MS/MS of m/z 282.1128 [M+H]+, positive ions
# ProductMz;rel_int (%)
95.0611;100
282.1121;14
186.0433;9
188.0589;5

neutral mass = 281.1043
candidate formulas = C5H15F4N7S (+3.4 ppm), C12H16ClN5O (+4.2 ppm), C9H20ClN5OS (-7.8 ppm), C15H14F3NO (+9.9 ppm); 28 CHNOPSFCl formulas within 10 ppm
formula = C12H16ClN5O
smiles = CCN(Cc1cnn(C)c1)c1nc(OC)ncc1Cl
name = 5-chloro-N-ethyl-2-methoxy-N-[(1-methyl-1H-pyrazol-4-yl)methyl]pyrimidin-4-amine
instrument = Bruker timsTOF Pro 2
collision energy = 20 eV
